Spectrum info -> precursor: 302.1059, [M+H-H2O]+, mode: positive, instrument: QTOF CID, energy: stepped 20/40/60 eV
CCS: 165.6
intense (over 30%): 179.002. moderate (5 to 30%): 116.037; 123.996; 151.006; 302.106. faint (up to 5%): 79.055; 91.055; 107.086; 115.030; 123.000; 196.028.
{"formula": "C16H18ClN3O2", "groups": "amide; alcohol; pyridine; pyrazole; aryl chloride", "smiles": "O=C(NCC1(C2(O)CCC2)CC1)c1cnn2cccc(Cl)c12"}
